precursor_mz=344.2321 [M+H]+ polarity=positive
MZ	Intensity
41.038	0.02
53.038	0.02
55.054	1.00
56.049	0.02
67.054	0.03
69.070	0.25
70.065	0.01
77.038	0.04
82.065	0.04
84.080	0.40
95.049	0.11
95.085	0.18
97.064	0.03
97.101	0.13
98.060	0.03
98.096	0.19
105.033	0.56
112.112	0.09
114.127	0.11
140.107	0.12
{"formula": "C20H29N3O2", "groups": "amide; urea; benzene ring; piperidine; pyrrolidine", "smiles": "CC(C)C1CCCN1C(=O)NC1CCN(C(=O)c2ccccc2)CC1", "instrument": "Orbitrap ID-X", "collision_energy": "60% (normalized)"}
